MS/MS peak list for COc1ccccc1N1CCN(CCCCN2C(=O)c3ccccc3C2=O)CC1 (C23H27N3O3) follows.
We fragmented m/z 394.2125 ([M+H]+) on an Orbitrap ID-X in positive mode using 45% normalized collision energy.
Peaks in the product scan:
>30% | 150.0913 [C9H12NO+],160.0393 [C9H6NO2+]
5-30% | 118.0649 [C8H8N+],120.0439 [C7H6NO+],121.0521 [C7H7NO+],190.1103 [C11H14N2O+],202.0866 [C12H12NO2+],245.1291 [C14H17N2O2+],394.2141 [C23H28N3O3+]
<5% | 119.0728 [C8H9N+],231.1137 [C13H15N2O2+]
